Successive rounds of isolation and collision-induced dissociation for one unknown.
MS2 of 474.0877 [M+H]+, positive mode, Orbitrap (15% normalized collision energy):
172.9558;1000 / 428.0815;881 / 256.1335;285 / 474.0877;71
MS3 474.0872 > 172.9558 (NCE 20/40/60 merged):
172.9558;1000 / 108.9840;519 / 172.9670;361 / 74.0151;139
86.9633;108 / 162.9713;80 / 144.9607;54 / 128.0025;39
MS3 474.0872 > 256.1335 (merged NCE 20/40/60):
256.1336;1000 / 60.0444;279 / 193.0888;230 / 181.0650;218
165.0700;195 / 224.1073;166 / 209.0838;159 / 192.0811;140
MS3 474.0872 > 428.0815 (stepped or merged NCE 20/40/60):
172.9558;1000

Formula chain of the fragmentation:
C24H22Cl2NO5+ -(C17H19NO4)-> C7H3Cl2O+
C24H22Cl2NO5+ -(C8H4Cl2O3)-> C16H18NO2+
C24H22Cl2NO5+ -(CH2O2)-> C23H20Cl2NO3+
Q: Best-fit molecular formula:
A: C24H21Cl2NO5
Q: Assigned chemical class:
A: Amino acids, peptides, and analogues
Q: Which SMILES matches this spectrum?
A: COc1cccc(OC)c1-c1ccc(CC(NC(=O)c2c(Cl)cccc2Cl)C(=O)O)cc1
